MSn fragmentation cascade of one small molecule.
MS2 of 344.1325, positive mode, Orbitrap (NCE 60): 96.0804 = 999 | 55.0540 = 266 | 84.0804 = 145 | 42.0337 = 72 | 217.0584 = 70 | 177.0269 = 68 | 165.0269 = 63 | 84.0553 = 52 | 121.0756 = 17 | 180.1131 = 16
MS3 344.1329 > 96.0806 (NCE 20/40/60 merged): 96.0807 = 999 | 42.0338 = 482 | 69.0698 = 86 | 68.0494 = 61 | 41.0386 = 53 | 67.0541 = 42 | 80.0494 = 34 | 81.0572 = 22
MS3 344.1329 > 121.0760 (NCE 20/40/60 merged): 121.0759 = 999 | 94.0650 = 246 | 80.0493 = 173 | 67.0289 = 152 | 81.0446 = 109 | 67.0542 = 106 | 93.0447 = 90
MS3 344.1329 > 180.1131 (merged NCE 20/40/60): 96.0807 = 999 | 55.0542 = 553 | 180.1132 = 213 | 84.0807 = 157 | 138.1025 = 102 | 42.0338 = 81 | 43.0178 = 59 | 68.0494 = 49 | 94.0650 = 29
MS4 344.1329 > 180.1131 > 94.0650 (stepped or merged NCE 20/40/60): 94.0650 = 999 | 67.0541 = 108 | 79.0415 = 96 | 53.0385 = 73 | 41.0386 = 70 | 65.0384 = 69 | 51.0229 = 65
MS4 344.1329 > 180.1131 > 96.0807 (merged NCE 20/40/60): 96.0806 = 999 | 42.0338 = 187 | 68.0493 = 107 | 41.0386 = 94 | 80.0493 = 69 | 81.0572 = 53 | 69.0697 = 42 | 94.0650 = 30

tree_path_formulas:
C14H17F3N5O2+ -(C8H7F3N4O2)-> C6H10N+
C14H17F3N5O2+ -(C7H8F3N3O2)-> C7H9N2+
C14H17F3N5O2+ -(C5H3F3N2O)-> C9H14N3O+ -(C3H6N2O)-> C6H8N+
C14H17F3N5O2+ -(C5H3F3N2O)-> C9H14N3O+ -(C3H4N2O)-> C6H10N+
Q: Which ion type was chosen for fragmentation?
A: [M+H]+
Q: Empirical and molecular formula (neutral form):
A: C14H16F3N5O2
Q: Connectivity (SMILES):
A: n1c(CN2CCC(Oc3nccc(C(F)(F)F)n3)CC2)noc1C
